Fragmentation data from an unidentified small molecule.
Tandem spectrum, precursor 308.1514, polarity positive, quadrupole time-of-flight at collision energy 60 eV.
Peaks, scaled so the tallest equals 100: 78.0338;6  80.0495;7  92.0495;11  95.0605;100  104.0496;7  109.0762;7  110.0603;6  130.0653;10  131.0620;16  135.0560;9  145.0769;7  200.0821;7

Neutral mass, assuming [M+H]+: 308.1514 - 1.0073 = 307.1441 Da.
The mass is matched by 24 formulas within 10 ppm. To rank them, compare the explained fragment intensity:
C14H18FN5O2 -1.1 ppm, 100%
C17H17N5O +2.6 ppm, 100%
C15H22N3O2P -2.7 ppm, 100%
Fragment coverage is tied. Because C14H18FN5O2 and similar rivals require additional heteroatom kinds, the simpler C17H17N5O is chosen (+2.6 ppm; RDBE 12).
Diagnostic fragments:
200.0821 C11H10N3O+, loss of C6H8N2
135.0560 C7H7N2O+, loss of C10H11N3
109.0762 C6H9N2+, loss of C11H9N3O
95.0605 C5H7N2+, loss of C12H11N3O
92.0495 C6H6N+, loss of C11H12N4O
Result: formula C17H17N5O, SMILES c1nc(C)ccc1NC(=O)c1ccc(-n2nc(C)cc2C)nc1
